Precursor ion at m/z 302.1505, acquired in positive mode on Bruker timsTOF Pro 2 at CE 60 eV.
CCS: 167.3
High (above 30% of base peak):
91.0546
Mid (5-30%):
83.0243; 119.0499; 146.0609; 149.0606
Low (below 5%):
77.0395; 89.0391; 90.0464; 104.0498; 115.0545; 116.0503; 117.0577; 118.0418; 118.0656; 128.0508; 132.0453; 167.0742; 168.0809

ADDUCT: [M+H]+
FORMULA: C16H19N3O3
GROUPS: amide, methoxy, benzene ring, pyrrolidine
SMILES: COCc1ccccc1C(=O)N1CCC(c2nc(C)no2)C1
NAME: 5-{1-[2-(methoxymethyl)benzoyl]pyrrolidin-3-yl}-3-methyl-1,2,4-oxadiazole
